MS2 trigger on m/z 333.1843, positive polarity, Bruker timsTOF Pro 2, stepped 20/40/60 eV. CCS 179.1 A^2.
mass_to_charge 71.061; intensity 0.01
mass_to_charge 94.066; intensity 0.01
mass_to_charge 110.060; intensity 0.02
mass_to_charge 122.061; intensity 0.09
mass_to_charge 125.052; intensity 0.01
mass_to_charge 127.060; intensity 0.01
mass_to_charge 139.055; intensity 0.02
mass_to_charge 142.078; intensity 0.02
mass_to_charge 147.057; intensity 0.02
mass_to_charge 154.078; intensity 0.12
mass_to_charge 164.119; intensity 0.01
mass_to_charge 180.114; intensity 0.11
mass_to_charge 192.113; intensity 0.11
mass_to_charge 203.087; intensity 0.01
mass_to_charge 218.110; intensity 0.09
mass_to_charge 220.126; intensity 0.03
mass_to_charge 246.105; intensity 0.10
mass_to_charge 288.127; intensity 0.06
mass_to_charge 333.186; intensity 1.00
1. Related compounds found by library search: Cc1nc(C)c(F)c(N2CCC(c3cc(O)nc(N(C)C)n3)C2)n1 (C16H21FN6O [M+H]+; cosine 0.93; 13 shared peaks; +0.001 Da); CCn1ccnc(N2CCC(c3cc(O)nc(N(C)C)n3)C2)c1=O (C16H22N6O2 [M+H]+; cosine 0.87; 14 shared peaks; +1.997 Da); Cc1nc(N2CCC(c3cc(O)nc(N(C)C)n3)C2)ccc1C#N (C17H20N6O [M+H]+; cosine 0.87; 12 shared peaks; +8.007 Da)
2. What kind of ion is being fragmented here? [M+H]+
3. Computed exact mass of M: 332.1761
4. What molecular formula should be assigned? C16H21FN6O
5. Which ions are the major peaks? 288.127 C14H15FN5O+; 192.113 C10H14N3O+; 180.114 C9H14N3O+; 154.078 C7H9FN3+
6. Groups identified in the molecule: pyrrolidine, pyrimidine, aryl fluoride
7. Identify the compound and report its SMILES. CCc1ncnc(N2CCC(c3cc(O)nc(N(C)C)n3)C2)c1F
8. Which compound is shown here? 2-(dimethylamino)-6-[1-(6-ethyl-5-fluoropyrimidin-4-yl)pyrrolidin-3-yl]pyrimidin-4-ol
